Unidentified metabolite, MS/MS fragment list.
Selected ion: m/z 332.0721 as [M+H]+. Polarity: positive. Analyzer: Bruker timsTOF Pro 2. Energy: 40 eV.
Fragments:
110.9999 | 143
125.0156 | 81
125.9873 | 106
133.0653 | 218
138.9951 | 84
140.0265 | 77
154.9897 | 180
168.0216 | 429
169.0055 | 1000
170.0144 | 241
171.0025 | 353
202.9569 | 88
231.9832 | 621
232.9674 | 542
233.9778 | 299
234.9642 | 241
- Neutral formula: C14H18ClNO4S
- Output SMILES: COC(=O)c1ccc(Cl)cc1S(=O)(=O)N(C)C1CCCC1
